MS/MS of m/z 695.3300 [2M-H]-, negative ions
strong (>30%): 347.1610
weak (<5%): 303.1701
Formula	C18H24N2O5
Fragments	347.1610 C18H23N2O5-
Smiles	Cc1oc(CN(C)C(=O)C2CC(=O)N(C3CCCC3)C2)cc1C(=O)O
Instrument	Bruker timsTOF Pro 2
Collision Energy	20 eV
Ccs	263.0
